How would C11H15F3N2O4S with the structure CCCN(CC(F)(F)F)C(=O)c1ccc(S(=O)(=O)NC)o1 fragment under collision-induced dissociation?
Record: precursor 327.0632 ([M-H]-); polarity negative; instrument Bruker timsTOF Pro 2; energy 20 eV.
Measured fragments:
180.0337:6 208.0648:6 223.0894:14 248.0783:25 307.0574:100[C11H13F2N2O4S-] 327.0641:46[C11H14F3N2O4S-]
Collision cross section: 165.9
